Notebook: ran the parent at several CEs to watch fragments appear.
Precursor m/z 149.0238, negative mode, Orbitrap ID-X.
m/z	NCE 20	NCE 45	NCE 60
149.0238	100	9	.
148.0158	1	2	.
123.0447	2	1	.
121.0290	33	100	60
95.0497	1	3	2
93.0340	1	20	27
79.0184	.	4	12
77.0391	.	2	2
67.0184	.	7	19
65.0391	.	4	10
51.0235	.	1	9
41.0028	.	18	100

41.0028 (C2HO-) becomes the base peak at high energy, while 149.0238 (C8H5O3-) holds that role at low energy.
ADDUCT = [M-H]-
FRAGMENTS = 121.0290 C7H5O2-; 93.0340 C6H5O-; 79.0184 C5H3O-; 41.0028 C2HO-
FORMULA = C8H6O3
SMILES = O=C1COc2cc(O)ccc21
